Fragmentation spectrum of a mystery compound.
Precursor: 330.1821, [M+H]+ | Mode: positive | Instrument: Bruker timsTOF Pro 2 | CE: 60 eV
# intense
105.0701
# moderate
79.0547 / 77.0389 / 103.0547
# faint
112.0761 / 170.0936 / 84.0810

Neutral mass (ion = [M+H]+): 330.1821 - 1.0073 = 329.1748 Da.
Formula: C18H23N3O3, +2.7 ppm, RDBE 9 (one of 35 candidates at 10 ppm).
What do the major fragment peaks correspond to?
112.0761 C6H10NO+, loss of C12H14N2O2
105.0701 C8H9+, loss of C10H15N3O3
103.0547 C8H7+, loss of C10H17N3O3
79.0547 C6H7+, loss of C12H17N3O3
77.0389 C6H5+, loss of C12H19N3O3; phenyl
On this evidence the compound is 5-{1-[2-methyl-3-(2-methylphenyl)propanoyl]piperidin-4-yl}-2,3-dihydro-1,3,4-oxadiazol-2-one (C18H23N3O3), SMILES Cc1ccccc1CC(C)C(=O)N1CCC(c2n[nH]c(=O)o2)CC1.
